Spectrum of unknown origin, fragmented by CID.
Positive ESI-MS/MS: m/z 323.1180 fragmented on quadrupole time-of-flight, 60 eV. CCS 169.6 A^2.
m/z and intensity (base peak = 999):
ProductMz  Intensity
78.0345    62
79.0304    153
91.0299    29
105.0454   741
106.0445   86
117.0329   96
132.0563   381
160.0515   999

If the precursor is [M+H]+, then M = 323.1180 - 1.0073 = 322.1107 Da.
Formula: C14H18N4O3S, +2.4 ppm, RDBE 8 (one of 62 candidates at 10 ppm).
What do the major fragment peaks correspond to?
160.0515 C8H6N3O+, loss of C6H13NO2S
132.0563 C7H6N3+, loss of C7H13NO3S
Substructures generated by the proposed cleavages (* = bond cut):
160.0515 *C(=O)c1c(C)nn2cccnc12
132.0563 *c1c(C)nn2cccnc12
Taken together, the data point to Cc1nn2cccnc2c1C(=O)NCC1(S(C)(=O)=O)CCC1 (C14H18N4O3S).
